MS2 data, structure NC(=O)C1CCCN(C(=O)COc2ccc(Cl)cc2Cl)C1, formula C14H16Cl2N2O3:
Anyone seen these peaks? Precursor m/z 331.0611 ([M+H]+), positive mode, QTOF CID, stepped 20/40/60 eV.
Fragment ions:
152.071 100
314.035 67
331.062 54
286.040 45
94.066 26
84.081 20
174.972 16
126.092 15
111.000 12
144.961 11
97.089 7
146.977 7
258.046 6
124.076 6
82.066 5
125.084 5
83.073 5
96.081 4
127.087 3
112.076 3
CCS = 171.8
